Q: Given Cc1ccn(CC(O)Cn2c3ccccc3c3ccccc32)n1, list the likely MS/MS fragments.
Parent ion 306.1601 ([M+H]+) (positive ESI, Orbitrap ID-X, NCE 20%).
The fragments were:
ABUNDANT [over 30%]: [139.086, 288.150, 306.160]
LESS ABUNDANT [5 to 30%]: [180.081, 206.096]
LOW ABUNDANCE [up to 5%]: [224.107]
